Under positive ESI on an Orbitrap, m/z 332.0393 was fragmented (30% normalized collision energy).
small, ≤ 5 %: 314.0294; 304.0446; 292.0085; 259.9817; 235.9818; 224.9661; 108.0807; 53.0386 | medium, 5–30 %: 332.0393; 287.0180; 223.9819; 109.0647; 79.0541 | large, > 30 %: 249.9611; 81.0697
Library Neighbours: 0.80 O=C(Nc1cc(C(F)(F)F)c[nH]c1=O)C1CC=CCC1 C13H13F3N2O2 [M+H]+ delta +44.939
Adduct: [M+H]+
Formula: C15H14BrN3O
Neutral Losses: CO (carbon monoxide) to 304.0446
Groups: amide; pyridine; aryl bromide
Name: N-(6-bromo-1,8-naphthyridin-2-yl)-1-methyl-3-methylidenecyclobutane-1-carboxamide
Smiles: C=C1CC(C)(C(=O)Nc2ccc3cc(Br)cnc3n2)C1
